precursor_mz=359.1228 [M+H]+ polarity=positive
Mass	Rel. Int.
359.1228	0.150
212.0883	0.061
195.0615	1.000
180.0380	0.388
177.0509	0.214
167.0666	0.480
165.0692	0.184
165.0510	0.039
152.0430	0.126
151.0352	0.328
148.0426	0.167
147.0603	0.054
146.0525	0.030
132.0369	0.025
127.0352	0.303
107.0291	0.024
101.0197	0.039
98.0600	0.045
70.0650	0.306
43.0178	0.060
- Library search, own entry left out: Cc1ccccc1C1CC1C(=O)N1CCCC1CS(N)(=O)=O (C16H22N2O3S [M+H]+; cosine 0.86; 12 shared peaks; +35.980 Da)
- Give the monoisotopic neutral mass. 358.1163
- Which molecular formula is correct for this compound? C16H20F2N2O3S
- Key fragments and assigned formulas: 195.0615 C11H9F2O+, 180.0380 C10H6F2O+, 167.0666 C10H9F2+
- Key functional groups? amide; sulfonamide; benzene ring; aryl fluoride
- Structural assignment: CC1(c2ccc(F)c(F)c2)CC1C(=O)NC1CC(NS(C)(=O)=O)C1
- MS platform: Orbitrap ID-X, MSn scans merged into one pseudo-MS2
- Energy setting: stepped or merged NCE 20/30/40/60
